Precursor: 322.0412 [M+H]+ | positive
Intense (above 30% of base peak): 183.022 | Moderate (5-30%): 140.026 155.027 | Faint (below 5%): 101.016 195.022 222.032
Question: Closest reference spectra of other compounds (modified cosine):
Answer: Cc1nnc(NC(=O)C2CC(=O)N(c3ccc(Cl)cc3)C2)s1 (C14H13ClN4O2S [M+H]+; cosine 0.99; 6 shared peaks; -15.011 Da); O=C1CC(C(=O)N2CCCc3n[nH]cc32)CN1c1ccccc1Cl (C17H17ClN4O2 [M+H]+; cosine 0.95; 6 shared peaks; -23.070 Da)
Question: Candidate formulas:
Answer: C8H11ClF3N3O5 (0.0 ppm), C14H12ClN3O2S (+0.2 ppm), C9H15ClF3N3S2 (-2.7 ppm); 42 CHNOPSFCl formulas within 5 ppm
Question: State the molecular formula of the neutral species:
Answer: C14H12ClN3O2S
Question: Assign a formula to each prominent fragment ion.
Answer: 183.022 C7H7N2O2S+; 155.027 C6H7N2OS+; 140.026 C7H7ClN+
Question: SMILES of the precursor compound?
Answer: s1ccnc1NC(=O)C1CC(=O)N(c2cccc(Cl)c2)C1
Question: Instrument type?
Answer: Orbitrap ID-X
Question: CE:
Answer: 30% (normalized)
